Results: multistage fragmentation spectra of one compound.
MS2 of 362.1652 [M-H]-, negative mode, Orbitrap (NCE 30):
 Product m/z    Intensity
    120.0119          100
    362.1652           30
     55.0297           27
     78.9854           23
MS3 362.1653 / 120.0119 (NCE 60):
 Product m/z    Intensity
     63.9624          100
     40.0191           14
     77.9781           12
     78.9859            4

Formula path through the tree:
C17H24N5O2S-, minus C14H18N4 gives C3H6NO2S-
formula: C17H25N5O2S
smiles: Cc1ccc(C2CCN(c3nnc(C(C)NS(C)(=O)=O)n3C)C2)cc1
